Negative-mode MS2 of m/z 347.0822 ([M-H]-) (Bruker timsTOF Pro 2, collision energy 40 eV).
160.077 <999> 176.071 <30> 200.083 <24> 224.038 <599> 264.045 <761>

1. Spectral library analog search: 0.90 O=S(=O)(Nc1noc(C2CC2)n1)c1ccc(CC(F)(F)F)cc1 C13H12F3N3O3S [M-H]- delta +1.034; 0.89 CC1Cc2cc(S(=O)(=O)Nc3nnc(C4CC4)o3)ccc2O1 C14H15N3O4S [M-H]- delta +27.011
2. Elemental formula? C15H16N4O4S
3. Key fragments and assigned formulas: 264.045 C11H10N3O3S-, 224.038 C10H10NO3S-, 160.077 C10H10NO-
4. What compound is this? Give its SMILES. O=C1CCCc2cc(S(=O)(=O)Nc3nnc(C4CC4)o3)ccc2N1
